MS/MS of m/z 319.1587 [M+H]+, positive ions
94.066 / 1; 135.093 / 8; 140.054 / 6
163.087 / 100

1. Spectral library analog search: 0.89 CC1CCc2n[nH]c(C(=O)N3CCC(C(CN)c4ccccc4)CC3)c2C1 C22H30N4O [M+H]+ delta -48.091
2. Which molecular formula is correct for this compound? C16H22N4OS
3. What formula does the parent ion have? C16H23N4OS+
4. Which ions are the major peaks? 163.087 C9H11N2O+; 140.054 C7H10NS+; 135.093 C8H11N2+
5. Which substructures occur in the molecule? urea; pyridine; thiazole
6. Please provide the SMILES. CCC(NC(=O)Nc1c(C)cc(C)nc1C)c1nc(C)cs1
7. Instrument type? Bruker timsTOF Pro 2
8. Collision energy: 20/40/60 eV combined
9. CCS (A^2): 262.4
